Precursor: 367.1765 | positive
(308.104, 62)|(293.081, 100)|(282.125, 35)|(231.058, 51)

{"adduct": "[M+H]+", "candidate_formulas": "C20H22N4O3 (+0.1 ppm), C17H26ClF3N2O (+1.8 ppm), C12H26N6O5S (+1.9 ppm), C16H26F3N2O2P (+2.3 ppm), C15H22F4N4O2 (+3.6 ppm); 34 CHNOPSFCl formulas within 5 ppm", "formula": "C20H22N4O3", "fragments": "308.104 C17H14N3O3+", "instrument": "Orbitrap ID-X", "collision_energy": "NCE 45%"}
